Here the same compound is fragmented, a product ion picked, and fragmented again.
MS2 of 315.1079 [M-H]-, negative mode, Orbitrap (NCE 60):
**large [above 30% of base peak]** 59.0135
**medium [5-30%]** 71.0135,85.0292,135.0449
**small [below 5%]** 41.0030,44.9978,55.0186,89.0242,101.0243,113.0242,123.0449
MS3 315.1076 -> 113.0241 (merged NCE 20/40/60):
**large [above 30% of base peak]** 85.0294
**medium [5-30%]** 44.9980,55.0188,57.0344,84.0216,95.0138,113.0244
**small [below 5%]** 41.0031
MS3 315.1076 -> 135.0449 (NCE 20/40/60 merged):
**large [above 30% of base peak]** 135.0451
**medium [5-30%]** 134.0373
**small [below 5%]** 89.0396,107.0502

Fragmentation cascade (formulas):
C14H19O8- -(C9H14O5)-> C5H5O3-
C14H19O8- -(C6H12O6)-> C8H7O2-
Molecular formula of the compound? C14H20O8. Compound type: Carbohydrates and carbohydrate conjugates. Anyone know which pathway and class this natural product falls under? Shikimates and Phenylpropanoids > Phenylethanoids (C6-C2). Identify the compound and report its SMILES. OCC1OC(OCCc2ccc(O)c(O)c2)C(O)C(O)C1O. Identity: dopaol beta-D-glucoside.
